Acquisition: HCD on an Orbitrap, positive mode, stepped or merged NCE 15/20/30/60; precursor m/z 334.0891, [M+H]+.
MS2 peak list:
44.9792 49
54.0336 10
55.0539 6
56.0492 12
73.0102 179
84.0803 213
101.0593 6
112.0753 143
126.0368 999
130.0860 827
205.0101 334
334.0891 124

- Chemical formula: C12H19N3O4S2
- Identify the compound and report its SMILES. Cc1csc(C(C)NS(=O)(=O)N2CCCC(C(=O)O)C2)n1
